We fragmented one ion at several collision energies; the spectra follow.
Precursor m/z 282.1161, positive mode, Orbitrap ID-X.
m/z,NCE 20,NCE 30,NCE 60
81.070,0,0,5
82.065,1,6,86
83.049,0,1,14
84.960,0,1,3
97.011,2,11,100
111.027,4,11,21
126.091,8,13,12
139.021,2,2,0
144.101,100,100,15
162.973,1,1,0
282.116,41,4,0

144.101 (C7H14NO2+) is most intense at low collision energy but is overtaken by 97.011 (C5H5S+) at high collision energy.
{"adduct": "[M+H]+", "fragments": "144.101 C7H14NO2+; 126.091 C7H12NO+; 111.027 C6H7S+; 97.011 C5H5S+; 83.049 C5H7O+; 82.065 C5H8N+", "formula": "C14H19NO3S", "smiles": "O=C(O)CC1CCN(C(=O)CCc2ccsc2)CC1"}
